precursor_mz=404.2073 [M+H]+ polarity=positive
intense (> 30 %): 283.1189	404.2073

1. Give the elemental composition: C23H25N5O2
2. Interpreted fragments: 283.1189 C15H15N4O2+
3. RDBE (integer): 14
4. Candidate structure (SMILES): CCN(CCNC(=O)c1cc2c(=O)n(CC)c3ccccc3n2n1)c1ccccc1
5. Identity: 5-ETHYL-N-{2-[ETHYL(PHENYL)AMINO]ETHYL}-4-OXO-4H,5H-PYRAZOLO[1,5-A]QUINOXALINE-2-CARBOXAMIDE
6. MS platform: Orbitrap ID-X
7. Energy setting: NCE 20
